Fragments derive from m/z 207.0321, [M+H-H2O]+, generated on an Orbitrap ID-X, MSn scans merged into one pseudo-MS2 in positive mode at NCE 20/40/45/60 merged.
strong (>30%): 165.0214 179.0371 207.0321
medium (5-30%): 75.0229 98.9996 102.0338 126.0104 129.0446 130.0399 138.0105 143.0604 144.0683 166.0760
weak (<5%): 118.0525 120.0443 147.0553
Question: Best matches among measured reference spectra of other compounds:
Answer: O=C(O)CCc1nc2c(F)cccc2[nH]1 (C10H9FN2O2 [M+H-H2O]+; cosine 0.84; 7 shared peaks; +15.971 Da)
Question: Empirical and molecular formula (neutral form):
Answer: C10H9ClN2O2
Question: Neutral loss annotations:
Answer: CO (carbon monoxide) to 179.0371
Question: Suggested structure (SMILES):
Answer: O=C(O)CCc1nc2c(Cl)cccc2[nH]1
